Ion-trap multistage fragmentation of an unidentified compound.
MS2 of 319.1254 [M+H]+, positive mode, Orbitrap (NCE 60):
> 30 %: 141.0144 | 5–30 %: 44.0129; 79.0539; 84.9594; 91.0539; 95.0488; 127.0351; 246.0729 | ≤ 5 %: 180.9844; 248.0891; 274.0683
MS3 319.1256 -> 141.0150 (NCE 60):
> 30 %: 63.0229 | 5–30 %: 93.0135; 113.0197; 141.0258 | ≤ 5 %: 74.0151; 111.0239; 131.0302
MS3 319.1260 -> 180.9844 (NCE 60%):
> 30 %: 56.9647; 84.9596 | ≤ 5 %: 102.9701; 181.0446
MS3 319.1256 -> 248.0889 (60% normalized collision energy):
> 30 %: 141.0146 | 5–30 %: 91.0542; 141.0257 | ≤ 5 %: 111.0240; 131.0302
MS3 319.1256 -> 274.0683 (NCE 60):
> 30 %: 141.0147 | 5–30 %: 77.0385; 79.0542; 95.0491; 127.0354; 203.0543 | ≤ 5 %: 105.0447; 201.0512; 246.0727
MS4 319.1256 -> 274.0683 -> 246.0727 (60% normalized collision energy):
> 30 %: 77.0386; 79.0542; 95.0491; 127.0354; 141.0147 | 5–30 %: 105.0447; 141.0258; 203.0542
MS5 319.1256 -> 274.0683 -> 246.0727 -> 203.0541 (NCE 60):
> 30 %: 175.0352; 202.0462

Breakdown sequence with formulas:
C17H17F2N2O2+ -(C10H14N2O)-> C7H3F2O+
C17H17F2N2O2+ -(C3H5NO)-> C14H12F2NO+
C17H17F2N2O2+ -(C2H7N)-> C15H10F2NO2+ -(CO)-> C14H10F2NO+ -(C2H3O)-> C12H7F2N+
1. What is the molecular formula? C17H16F2N2O2
2. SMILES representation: CCNC(=O)c1ccc(C)c(NC(=O)c2cccc(F)c2F)c1
